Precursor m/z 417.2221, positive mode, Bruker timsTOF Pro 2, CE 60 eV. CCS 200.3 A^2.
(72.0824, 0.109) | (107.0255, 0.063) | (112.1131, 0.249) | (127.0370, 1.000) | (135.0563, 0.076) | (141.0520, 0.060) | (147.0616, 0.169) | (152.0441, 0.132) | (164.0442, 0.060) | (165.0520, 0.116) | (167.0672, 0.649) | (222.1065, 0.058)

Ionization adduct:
[M+H]+
Monoisotopic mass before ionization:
416.2136
Suggest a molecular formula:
C21H26F2N6O
What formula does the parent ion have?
C21H27F2N6O+
What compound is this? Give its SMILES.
CC(C)(C(NC(=O)c1cn(CCCC#N)nn1)c1ccc(F)c(F)c1)N1CCCC1
